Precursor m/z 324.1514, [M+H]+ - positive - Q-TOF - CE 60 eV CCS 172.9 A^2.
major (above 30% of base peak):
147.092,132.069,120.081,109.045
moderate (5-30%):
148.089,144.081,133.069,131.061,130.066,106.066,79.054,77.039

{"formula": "C19H18FN3O", "smiles": "Cc1ccc(-n2nc(C)cc2NC(=O)Cc2ccccc2F)cc1"}
